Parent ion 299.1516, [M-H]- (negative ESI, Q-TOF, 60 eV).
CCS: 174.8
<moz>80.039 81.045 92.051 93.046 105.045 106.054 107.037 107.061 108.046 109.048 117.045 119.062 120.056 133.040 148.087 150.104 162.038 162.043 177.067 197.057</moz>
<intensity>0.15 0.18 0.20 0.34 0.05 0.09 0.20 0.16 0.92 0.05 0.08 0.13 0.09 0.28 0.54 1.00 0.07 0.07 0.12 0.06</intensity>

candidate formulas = C8H22ClFN8O (-0.1 ppm), C16H20N4O2 (+0.8 ppm), C11H21ClN8 (+3.7 ppm); 27 CHNOPSFCl formulas within 10 ppm
formula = C16H20N4O2
fragments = 150.104 C8H12N3-, 148.087 C8H10N3-, 133.040 C7H5N2O-, 108.046 C6H6NO-, 107.061 C6H7N2-, 93.046 C5H5N2-, 92.051 C6H6N-, 81.045 C4H5N2-
smiles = N1(C(=O)c2ccc(C)nc2OC)CCCC(c2ncc[nH]2)C1
